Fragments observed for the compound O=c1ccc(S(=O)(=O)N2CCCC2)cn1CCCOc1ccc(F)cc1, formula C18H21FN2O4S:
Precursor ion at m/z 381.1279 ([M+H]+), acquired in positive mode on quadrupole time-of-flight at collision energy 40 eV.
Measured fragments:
70.065 : 6, 80.050 : 12, 108.045 : 25, 124.040 : 8, 125.040 : 10, 135.068 : 27, 136.076 : 55, 151.063 : 14, 152.071 : 100, 200.038 : 33, 241.065 : 6, 269.096 : 36
